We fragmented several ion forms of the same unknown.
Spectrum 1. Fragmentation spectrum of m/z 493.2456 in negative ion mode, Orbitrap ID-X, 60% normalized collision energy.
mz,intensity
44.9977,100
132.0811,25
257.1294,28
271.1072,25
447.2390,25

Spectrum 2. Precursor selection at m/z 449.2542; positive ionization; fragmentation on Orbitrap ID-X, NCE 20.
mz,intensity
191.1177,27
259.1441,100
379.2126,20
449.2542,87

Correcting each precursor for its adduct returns 448.2474 from 493.2456 as [M+HCOO]-; 448.2469 from 449.2542 as [M+H]+.
Formula: C26H32N4O3
Fragments: from the [M+HCOO]- precursor, 447.2390 C26H31N4O3-, 257.1294 C15H17N2O2-
Smiles: Cc1cccc(N2CCN(C(=O)C3CC(=O)N(c4cccc(NC(=O)C(C)C)c4)C3)CC2)c1
Name: 2-METHYL-N-(3-{4-[4-(3-METHYLPHENYL)PIPERAZINE-1-CARBONYL]-2-OXOPYRROLIDIN-1-YL}PHENYL)PROPANAMIDE
